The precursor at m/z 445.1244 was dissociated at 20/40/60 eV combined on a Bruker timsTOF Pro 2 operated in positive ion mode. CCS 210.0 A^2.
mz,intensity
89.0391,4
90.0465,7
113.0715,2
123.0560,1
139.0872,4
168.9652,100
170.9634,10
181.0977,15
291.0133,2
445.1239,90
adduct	[M+H]+
neutral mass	444.1161
formula	C21H25BrN4O2
fragments	181.0977 C9H13N2O2+; 168.9652 C7H6Br+; 139.0872 C7H11N2O+; 90.0465 C7H6+; 89.0391 C7H5+
rdbe	11
smiles	C(c1cccc(Br)c1)n1nc(C)c(C(=O)N2CCC3(CC2)CNC(=O)C3)c1C
